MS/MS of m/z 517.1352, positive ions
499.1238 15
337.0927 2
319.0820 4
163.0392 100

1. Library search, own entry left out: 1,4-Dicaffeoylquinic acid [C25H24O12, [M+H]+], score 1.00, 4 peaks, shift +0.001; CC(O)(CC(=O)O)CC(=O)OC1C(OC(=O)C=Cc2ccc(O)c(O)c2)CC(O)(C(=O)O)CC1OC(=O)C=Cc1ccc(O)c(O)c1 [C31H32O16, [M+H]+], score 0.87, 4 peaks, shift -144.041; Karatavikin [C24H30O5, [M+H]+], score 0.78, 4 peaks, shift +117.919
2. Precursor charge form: [M+H]+
3. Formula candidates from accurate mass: C13H31Cl2FN8O4S2 (+1.6 ppm), C25H24O12 (+2.2 ppm), C18H25Cl2F3N6O4 (+2.5 ppm), C19H26ClFN8O2S2 (-2.6 ppm), C20H21F4N6O4P (-3.6 ppm); 283 CHNOPSFCl formulas within 5 ppm
4. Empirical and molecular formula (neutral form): C25H24O12
5. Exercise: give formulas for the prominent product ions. 499.1238 C25H23O11+; 319.0820 C16H15O7+; 163.0392 C9H7O3+
6. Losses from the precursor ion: H2O (water) to 499.1238
7. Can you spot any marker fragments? 163.0392 = caffeoyl acylium
8. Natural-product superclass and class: Shikimates and Phenylpropanoids > Phenylpropanoids (C6-C3)
9. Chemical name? Dicaffeoylquinic acid
10. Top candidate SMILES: O=C(C=Cc1ccc(O)c(O)c1)OC1CC(O)(C(=O)O)CC(OC(=O)C=Cc2ccc(O)c(O)c2)C1O
11. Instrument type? Orbitrap ID-X
12. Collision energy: NCE 15
